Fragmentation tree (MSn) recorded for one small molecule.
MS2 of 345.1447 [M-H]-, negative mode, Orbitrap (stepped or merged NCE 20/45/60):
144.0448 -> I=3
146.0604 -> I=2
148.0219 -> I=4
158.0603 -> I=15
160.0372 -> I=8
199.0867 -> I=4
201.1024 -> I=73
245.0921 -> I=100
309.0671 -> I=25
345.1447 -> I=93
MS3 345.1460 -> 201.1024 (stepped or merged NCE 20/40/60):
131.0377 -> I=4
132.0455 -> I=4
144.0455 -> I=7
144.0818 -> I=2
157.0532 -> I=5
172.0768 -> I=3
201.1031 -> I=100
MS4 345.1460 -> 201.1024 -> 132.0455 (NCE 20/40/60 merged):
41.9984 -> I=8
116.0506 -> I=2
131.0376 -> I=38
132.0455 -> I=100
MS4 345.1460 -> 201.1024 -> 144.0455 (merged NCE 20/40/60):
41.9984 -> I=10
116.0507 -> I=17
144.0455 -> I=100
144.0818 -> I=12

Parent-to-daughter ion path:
C18H21N2O5- -(C6H8O4)-> C12H13N2O- -(C4H7N)-> C8H6NO-
C18H21N2O5- -(C6H8O4)-> C12H13N2O- -(C3H7N)-> C9H6NO-
Q: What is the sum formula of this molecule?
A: C18H22N2O5
Q: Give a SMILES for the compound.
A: CC(C)(C)OC(=O)N1CCC2(CC1)C(=O)Nc1ccc(C(=O)O)cc12
